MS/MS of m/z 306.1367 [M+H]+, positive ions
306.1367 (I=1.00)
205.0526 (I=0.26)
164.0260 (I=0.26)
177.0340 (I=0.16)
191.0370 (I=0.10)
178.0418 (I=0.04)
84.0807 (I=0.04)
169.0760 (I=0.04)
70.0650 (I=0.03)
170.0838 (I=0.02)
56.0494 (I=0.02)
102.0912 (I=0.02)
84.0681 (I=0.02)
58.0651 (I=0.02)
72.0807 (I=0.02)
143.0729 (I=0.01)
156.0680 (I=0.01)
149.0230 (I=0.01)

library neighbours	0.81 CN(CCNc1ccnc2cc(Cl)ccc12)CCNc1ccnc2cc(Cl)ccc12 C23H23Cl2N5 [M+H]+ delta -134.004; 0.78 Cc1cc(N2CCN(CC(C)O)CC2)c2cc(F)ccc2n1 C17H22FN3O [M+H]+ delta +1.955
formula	C16H20ClN3O
rdbe	8
smiles	OCCCN1CCN(c2ccnc3cc(Cl)ccc23)CC1
instrument	Orbitrap ID-X
collision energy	stepped or merged NCE 20/60
